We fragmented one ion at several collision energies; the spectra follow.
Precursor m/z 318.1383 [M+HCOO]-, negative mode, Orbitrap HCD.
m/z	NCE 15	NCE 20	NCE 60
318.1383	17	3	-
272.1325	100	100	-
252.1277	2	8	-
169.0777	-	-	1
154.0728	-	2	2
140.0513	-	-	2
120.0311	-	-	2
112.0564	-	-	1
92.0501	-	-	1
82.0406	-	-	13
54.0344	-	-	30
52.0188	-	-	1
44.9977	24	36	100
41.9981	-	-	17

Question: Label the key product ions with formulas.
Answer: 272.1325 C11H16F2N5O-, 82.0406 C3H4N3-, 54.0344 C3H4N-, 41.9981 CNO-
Question: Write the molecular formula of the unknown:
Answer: C11H17F2N5O
Question: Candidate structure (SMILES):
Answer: Cn1nncc1CNC(=O)NC1CCC(F)(F)CC1
